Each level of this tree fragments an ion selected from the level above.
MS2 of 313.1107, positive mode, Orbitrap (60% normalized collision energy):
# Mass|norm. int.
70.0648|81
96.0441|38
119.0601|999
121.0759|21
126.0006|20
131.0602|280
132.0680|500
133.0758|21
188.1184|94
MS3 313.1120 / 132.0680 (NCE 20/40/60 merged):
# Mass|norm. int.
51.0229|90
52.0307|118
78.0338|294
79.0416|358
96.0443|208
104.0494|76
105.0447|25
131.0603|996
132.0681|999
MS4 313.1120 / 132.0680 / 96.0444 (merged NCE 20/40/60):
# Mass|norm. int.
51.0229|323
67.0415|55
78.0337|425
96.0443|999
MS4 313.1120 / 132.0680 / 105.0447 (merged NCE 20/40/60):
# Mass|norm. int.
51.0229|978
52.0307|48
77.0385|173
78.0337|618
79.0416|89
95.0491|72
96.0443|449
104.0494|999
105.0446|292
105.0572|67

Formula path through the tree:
C16H17N4OS+, minus C8H9N2OS gives C8H8N2+, minus C2H3 gives C6H5N2+
Question: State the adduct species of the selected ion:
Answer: [M+H]+
Question: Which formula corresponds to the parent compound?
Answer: C16H16N4OS
Question: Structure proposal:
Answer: c1ccc2ncc(CN(C(=O)Nc3cccs3)C3CC3)n2c1
